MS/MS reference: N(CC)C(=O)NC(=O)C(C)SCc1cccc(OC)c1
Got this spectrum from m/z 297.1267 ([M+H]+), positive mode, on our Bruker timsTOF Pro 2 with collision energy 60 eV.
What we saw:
77.040; 22 [C6H5+] | 78.048; 26 [C6H6+] | 91.055; 100 [C7H7+] | 106.042; 14 [C7H6O+] | 115.055; 3 | 121.066; 81 [C8H9O+]
